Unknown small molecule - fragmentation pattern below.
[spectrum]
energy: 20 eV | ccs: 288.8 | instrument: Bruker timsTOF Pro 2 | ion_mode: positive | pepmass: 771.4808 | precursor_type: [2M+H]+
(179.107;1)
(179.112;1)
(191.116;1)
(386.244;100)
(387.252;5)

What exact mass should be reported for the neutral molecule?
385.2365
Precursor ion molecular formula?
C44H63N6O6+
Which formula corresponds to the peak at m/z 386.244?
C22H32N3O3+
Predicted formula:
C22H31N3O3
Can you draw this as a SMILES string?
COc1cc(CNC(=O)c2cnn(C3CCCCC3)c2C)ccc1OC(C)C
